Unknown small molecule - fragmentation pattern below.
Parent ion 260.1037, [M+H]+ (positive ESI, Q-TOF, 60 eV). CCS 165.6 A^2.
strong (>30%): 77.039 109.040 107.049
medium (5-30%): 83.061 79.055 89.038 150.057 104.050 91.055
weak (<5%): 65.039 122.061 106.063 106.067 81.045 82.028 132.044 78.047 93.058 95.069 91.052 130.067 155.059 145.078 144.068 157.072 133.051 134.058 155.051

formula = C13H13N3O3
smiles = Cc1cc(C(=O)O)ccc1NC(=O)c1ccnn1C
name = 3-methyl-4-(1-methyl-1H-pyrazole-5-amido)benzoic acid
